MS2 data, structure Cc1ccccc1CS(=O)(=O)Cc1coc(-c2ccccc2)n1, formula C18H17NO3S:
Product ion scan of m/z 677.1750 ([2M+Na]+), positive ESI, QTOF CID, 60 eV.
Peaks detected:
103.0548:130[C8H7+] 105.0703:213[C8H9+] 130.0656:105[C9H8N+] 158.0602:230[C10H8NO+] 286.1204:49 350.0832:999[C18H17NNaO3S+]
CCS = 243.2
